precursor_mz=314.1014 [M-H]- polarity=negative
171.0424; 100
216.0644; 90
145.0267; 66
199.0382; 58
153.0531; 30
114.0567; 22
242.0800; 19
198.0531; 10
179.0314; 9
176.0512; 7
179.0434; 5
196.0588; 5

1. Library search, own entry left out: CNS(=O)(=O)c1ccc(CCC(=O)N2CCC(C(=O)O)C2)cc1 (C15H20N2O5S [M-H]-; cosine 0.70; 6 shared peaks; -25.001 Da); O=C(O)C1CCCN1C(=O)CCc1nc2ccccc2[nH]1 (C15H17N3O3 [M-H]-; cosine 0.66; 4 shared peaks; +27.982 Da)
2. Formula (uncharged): C15H16F3NO3
3. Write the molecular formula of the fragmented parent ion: C15H15F3NO3-
4. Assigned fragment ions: 216.0644 C10H9F3NO-, 199.0382 C10H6F3O-, 171.0424 C9H6F3-, 145.0267 C7H4F3-, 114.0567 C5H8NO2-
5. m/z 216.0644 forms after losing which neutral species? C5H6O2
6. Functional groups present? carboxylic acid; amide; benzene ring; trifluoromethyl
7. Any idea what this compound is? (1s,3s)-3-{3-[3-(trifluoromethyl)phenyl]propanamido}cyclobutane-1-carboxylic acid
8. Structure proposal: O=C(CCc1cccc(C(F)(F)F)c1)NC1CC(C(=O)O)C1
9. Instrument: Bruker timsTOF Pro 2
10. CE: 40 eV
11. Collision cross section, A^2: 173.8
